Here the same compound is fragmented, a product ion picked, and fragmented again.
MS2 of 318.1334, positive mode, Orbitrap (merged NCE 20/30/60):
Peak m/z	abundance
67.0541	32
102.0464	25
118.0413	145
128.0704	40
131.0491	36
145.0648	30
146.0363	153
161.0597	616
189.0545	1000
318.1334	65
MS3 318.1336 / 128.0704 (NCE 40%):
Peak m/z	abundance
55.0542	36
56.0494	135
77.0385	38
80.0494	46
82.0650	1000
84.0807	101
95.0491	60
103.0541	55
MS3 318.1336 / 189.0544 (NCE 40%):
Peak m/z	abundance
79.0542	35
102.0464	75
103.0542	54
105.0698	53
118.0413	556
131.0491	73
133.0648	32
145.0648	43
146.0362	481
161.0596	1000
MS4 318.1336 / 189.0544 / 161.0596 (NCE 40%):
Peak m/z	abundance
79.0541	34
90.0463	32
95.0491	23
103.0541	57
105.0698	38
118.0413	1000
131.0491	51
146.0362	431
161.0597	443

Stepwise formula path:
C17H20NO5+, minus C11H10O3 gives C6H10NO2+
C17H20NO5+, minus C6H11NO2 gives C11H9O3+, minus CO gives C10H9O2+
1. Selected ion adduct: [M+H]+
2. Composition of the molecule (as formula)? C17H19NO5
3. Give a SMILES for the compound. COc1ccc2c(c1)C=C(C(=O)N1CCC(C(=O)O)CC1)CO2
